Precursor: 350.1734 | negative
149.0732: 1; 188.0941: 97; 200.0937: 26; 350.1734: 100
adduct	[M-H]-
formula	C18H21N7O
smiles	CCc1cncc(C(=O)N2Cc3c[nH]nc3C(c3nnc(CC)[nH]3)C2)c1
instrument	Bruker timsTOF Pro 2
collision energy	20 eV
ccs	195.4
